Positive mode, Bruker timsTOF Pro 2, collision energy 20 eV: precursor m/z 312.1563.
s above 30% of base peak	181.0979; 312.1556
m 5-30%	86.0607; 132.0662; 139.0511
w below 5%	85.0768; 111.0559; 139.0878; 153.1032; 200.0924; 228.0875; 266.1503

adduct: [M+H]+
precursor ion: C14H22N3O5+
formula: C14H21N3O5
groups: carboxylic acid, amide, morpholine
smiles: CCCc1noc(CCCC(=O)N2CCOC(C(=O)O)C2)n1
name: 4-[4-(3-propyl-1,2,4-oxadiazol-5-yl)butanoyl]morpholine-2-carboxylic acid
